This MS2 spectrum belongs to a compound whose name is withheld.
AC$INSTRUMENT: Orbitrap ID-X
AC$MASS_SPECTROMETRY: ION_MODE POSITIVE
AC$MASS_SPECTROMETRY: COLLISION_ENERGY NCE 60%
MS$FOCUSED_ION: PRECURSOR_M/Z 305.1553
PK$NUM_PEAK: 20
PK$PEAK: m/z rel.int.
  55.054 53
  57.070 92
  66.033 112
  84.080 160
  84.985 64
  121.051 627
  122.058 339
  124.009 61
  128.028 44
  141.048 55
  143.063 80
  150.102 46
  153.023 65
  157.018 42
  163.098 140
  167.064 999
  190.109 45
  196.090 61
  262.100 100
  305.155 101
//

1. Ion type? [M+H]+
2. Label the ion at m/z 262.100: C11H14N6S+
3. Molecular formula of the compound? C14H20N6S
4. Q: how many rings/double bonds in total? 8
5. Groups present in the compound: pyrazole
6. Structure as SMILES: CC(C)Cc1cc(-c2nn3c(CC(C)C)nnc3s2)n[nH]1
7. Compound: 3-isobutyl-6-(3-isobutyl-1H-pyrazol-5-yl)[1,2,4]triazolo[3,4-b][1,3,4]thiadiazole
